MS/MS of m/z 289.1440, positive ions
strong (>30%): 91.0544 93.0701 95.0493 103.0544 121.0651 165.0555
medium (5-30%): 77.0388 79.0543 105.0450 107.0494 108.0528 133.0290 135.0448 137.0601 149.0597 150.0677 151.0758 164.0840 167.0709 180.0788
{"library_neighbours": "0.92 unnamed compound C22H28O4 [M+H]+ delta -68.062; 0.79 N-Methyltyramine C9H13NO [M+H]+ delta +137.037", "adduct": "[M+H]+", "neutral_mass": "288.1362", "candidate_formulas": "C10H20N6O2S (-0.4 ppm), C8H22FN4O4P (+1.6 ppm), C17H20O4 (+2.0 ppm), C14H21FO5 (-2.0 ppm), C10H17F5N4 (-2.1 ppm); 13 CHNOPSFCl formulas within 5 ppm", "formula": "C17H20O4", "np_class": "Shikimates and Phenylpropanoids / Stilbenoids", "groups": "phenol; methoxy; benzene ring", "smiles": "COc1cc(CCc2ccccc2O)cc(OC)c1OC", "name": "Batatasin V", "instrument": "Orbitrap ID-X", "collision_energy": "60% (normalized)"}
